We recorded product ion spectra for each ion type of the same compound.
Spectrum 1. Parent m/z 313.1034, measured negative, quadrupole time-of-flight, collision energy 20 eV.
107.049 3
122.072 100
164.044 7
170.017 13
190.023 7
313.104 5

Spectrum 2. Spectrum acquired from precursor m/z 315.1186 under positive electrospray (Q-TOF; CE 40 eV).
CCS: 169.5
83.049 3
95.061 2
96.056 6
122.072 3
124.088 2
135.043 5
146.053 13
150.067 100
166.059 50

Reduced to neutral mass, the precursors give 314.1107 from 313.1034 as [M-H]-; 314.1113 from 315.1186 as [M+H]+.
- What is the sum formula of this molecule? C12H13F3N6O
- Which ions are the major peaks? from the [M+H]+ precursor, 166.059 C5H7F3N3+; 150.067 C7H8N3O+; 146.053 C5H6F2N3+
- Proposed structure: CCc1ncc(NC(=O)Nc2ccn(CC(F)(F)F)n2)cn1
- Name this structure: 1-(2-ethylpyrimidin-5-yl)-3-[1-(2,2,2-trifluoroethyl)-1H-pyrazol-3-yl]urea
